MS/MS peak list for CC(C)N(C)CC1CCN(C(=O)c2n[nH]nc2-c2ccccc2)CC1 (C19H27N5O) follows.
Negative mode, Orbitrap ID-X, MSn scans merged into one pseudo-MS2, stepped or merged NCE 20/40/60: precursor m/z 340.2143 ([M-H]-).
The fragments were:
intense, > 30 %: 340.214
moderate, 5–30 %: 89.039, 117.045
faint, ≤ 5 %: 41.998, 115.042, 116.051, 213.078
